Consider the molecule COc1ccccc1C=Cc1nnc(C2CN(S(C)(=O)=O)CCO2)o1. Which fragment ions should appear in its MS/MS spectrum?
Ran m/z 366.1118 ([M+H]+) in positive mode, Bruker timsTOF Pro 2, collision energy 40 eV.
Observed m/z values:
#	m/z	Abund	label
1	72.0447	42	C3H6NO+
2	84.0448	79	C4H6NO+
3	105.0704	10	C8H9+
4	130.0659	10
5	150.0224	62	C4H8NO3S+
6	161.0603	82
7	164.0383	13	C5H10NO3S+
8	203.0816	17	C11H11N2O2+
9	229.0977	11	C13H13N2O2+
10	238.0979	8	C14H12N3O+
11	256.1088	100	C14H14N3O2+
12	286.1189	10	C15H16N3O3+
CCS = 183.3
